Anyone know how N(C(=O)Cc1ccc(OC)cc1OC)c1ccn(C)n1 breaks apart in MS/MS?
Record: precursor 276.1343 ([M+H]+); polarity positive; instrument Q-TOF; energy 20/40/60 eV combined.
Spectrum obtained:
65.0388:22 77.0388:132[C6H5+] 78.0465:90[C6H6+] 81.0449:29[C4H5N2+] 91.0548:260[C7H7+] 98.0720:651[C4H8N3+] 106.0421:39 121.0656:555[C8H9O+] 151.0763:999[C9H11O2+] 244.1080:23[C13H14N3O2+] 276.1345:92[C14H18N3O3+]
